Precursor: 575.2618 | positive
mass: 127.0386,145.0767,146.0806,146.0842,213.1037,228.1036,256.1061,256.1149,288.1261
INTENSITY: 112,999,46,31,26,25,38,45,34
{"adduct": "[2M+H]+", "formula": "C15H17N3O3", "precursor_ion": "C30H35N6O6+", "fragments": "256.1061 C14H14N3O2+, 146.0842 C9H10N2+, 145.0767 C9H9N2+, 127.0386 C6H7O3+", "rdbe": "9", "groups": "ester; amide; methoxy; pyridine; imidazole", "smiles": "COC(=O)C1(C(=O)NCc2cn3cccc(C)c3n2)CC1", "instrument": "Bruker timsTOF Pro 2", "collision_energy": "60 eV", "ccs": "228.3"}
